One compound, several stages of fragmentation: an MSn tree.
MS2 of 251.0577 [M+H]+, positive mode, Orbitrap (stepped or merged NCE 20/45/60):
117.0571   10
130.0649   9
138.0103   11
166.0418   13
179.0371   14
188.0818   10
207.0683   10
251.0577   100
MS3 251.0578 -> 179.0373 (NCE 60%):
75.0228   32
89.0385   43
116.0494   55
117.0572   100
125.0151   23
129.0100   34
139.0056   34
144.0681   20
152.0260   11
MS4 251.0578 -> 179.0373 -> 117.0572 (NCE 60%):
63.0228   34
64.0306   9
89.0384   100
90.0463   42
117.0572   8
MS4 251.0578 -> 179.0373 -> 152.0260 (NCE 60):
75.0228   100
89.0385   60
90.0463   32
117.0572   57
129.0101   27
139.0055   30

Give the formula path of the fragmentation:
C12H12ClN2O2+ -(C3H4O2)-> C9H8ClN2+ -(CHN)-> C8H7ClN+
What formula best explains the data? C12H11ClN2O2
Suggested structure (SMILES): CCc1c(C(=O)O)cnn1-c1ccccc1Cl
